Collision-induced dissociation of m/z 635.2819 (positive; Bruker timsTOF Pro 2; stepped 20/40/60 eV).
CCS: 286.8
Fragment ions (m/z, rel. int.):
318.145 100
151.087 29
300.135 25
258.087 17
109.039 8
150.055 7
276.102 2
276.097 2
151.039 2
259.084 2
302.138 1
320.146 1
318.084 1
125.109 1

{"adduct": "[2M+H]+", "formula": "C16H19N3O4", "fragments": "318.145 C16H20N3O4+; 300.135 C16H18N3O3+; 258.087 C13H12N3O3+; 151.087 C8H11N2O+; 150.055 C8H8NO2+; 109.039 C5H5N2O+", "name": "2-methoxy-4-[3-methyl-1-(propan-2-yl)-1H-pyrazole-4-amido]benzoic acid", "smiles": "COc1cc(NC(=O)c2cn(C(C)C)nc2C)ccc1C(=O)O"}
